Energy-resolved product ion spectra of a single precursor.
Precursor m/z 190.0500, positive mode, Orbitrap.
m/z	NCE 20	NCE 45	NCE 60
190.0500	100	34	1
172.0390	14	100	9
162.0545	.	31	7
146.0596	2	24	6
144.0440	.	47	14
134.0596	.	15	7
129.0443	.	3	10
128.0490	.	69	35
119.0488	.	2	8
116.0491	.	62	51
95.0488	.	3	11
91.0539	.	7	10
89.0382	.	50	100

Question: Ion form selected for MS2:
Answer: [M+H]+
Question: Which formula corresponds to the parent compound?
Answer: C10H7NO3
Question: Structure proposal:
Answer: c12ccccc1c(=O)[nH]cc2C(=O)O
